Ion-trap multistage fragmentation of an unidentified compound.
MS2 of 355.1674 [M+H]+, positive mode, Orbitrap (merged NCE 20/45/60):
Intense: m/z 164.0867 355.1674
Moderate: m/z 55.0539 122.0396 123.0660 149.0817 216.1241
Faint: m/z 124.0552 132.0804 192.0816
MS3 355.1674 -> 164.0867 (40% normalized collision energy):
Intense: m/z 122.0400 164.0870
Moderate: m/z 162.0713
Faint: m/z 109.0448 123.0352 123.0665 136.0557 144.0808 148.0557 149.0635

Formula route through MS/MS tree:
C18H20FN6O+ -(C8H9N5O)-> C10H11FN+
Q: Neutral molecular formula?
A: C18H19FN6O
Q: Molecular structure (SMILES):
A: CCc1cc(NC2CCCN(c3ccccc3F)C2=O)n2ncnc2n1
